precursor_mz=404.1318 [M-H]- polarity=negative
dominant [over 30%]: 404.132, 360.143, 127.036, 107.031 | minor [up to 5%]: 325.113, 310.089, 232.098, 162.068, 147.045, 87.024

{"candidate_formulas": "C21H21F2NO5 (+0.7 ppm), C18H22F3NO6 (-2.1 ppm), C16H22ClF2N5O3 (+2.8 ppm), C20H22F2N3O2P (-6.6 ppm); 139 CHNOPSFCl formulas within 10 ppm", "formula": "C21H21F2NO5", "fragments": "360.143 C20H20F2NO3-; 127.036 C7H5F2-; 107.031 C7H4F-", "smiles": "COc1cc2c(cc1OC)C(CC(=O)O)N(C(=O)c1cc(F)c(C)cc1F)CC2", "instrument": "Bruker timsTOF Pro 2", "collision_energy": "20/40/60 eV combined", "ccs": "196.8"}
